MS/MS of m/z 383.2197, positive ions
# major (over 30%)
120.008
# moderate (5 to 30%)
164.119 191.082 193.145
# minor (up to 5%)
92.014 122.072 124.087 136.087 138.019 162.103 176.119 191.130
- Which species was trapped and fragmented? [M+H]+
- Which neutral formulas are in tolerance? C18H39O2PS2 (-1.3 ppm), C20H26N6O2 (+1.8 ppm), C15H32FN4O4P (-5.5 ppm), C15H24F2N10 (-7.6 ppm), C18H25F3N6 (+8.2 ppm); 55 CHNOPSFCl formulas within 10 ppm
- Formula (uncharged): C20H26N6O2
- Annotated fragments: 193.145 C10H17N4+, 191.082 C10H11N2O2+, 164.119 C9H14N3+, 120.008 C6H2NO2+, 92.014 C5H2NO+
- Give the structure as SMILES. O=C(c1c[nH]c(C(=O)N2CCCC2)c1)N1CCCC(c2n[nH]c(C3CC3)n2)C1
- Instrument: Bruker timsTOF Pro 2
- Collision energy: 60 eV
- CCS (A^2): 200.1
